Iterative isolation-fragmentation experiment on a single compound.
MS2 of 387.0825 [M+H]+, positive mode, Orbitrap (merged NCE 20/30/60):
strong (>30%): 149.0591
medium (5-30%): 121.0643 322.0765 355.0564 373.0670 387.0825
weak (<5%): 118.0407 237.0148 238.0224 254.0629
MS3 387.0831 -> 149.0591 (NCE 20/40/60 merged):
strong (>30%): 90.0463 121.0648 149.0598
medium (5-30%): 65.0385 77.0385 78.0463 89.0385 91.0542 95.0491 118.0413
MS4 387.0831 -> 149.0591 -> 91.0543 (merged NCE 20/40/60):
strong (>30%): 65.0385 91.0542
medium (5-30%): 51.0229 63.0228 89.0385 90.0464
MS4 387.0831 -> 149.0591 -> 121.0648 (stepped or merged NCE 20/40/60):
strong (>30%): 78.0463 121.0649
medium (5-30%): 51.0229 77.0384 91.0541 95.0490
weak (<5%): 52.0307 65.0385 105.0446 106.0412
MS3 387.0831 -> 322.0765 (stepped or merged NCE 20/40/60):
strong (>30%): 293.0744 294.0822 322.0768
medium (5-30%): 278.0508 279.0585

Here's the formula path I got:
C19H19N2O3S2+ -(C10H10N2OS2)-> C9H9O2+ -(C2H2O2)-> C7H7+
C19H19N2O3S2+ -(C10H10N2OS2)-> C9H9O2+ -(CO)-> C8H9O+
Which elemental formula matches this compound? C19H18N2O3S2
In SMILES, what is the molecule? COC(=O)c1ccc(CSc2nc3sc4c(c3c(=O)n2C)CCC4)cc1
